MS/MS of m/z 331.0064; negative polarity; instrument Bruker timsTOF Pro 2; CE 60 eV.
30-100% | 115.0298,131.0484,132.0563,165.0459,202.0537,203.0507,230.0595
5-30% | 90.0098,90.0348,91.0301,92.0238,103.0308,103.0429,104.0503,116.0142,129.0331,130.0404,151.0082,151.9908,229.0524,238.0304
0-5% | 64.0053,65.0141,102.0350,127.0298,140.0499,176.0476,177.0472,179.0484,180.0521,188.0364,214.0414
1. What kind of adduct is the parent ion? [M-H]-
2. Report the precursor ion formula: C14H8ClN4O2S-
3. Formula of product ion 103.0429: C7H5N-
4. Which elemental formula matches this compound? C14H9ClN4O2S
5. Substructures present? aniline nitrogen, nitrile, sulfonamide, benzene ring, pyrazole, aryl chloride
6. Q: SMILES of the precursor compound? N#Cc1ccc(S(=O)(=O)Nc2cccc3[nH]ncc23)c(Cl)c1
7. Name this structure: 2-chloro-4-cyano-N-(1H-indazol-4-yl)benzene-1-sulfonamide
